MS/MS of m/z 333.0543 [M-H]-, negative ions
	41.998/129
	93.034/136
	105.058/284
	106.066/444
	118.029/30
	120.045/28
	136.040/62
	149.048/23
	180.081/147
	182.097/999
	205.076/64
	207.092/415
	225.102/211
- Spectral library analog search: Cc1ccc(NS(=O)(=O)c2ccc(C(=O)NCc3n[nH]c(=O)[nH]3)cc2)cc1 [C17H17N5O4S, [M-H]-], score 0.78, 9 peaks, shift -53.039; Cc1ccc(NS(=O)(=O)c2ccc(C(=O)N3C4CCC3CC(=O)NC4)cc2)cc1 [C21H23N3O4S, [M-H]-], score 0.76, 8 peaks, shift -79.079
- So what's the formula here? C15H14N2O5S
- Peak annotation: 136.040 C7H6NO2-, 106.066 C7H8N-, 105.058 C7H7N-, 93.034 C6H5O-, 41.998 CNO-
- Can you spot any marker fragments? 41.998 = cyanate
- Predicted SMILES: Cc1cc(NS(=O)(=O)c2ccc(C(N)=O)cc2)ccc1C(=O)O
- Instrument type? Orbitrap ID-X
- Energy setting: NCE 60%
